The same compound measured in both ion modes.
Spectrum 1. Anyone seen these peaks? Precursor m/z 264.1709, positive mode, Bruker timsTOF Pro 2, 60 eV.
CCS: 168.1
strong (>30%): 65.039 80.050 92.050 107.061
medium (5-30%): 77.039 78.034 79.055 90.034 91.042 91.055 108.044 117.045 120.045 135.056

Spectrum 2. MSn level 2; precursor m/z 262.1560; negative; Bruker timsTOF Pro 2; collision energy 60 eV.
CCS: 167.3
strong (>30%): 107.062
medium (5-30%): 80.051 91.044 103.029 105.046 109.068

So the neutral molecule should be 263.1636 from 264.1709 as [M+H]+, 263.1633 from 262.1560 as [M-H]-.
Give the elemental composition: C14H21N3O2
Which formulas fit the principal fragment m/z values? from the [M+H]+ precursor, 107.061 C6H7N2+, 92.050 C6H6N+, 80.050 C5H6N+, 79.055 C6H7+, 65.039 C5H5+
2D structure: NCc1cc(C(=O)NC2CCCCC2CO)ccn1
